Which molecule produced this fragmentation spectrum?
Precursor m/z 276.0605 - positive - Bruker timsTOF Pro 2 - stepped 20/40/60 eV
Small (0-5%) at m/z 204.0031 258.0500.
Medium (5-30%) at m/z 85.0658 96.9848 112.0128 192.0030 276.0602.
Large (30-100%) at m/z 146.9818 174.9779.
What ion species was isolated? [M+H]+
Formula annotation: C12H12ClF2NO2
What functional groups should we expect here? amide, benzene ring, aryl fluoride, aryl chloride
Resolved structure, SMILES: O=C(NCC1CCCO1)c1cc(F)c(F)cc1Cl
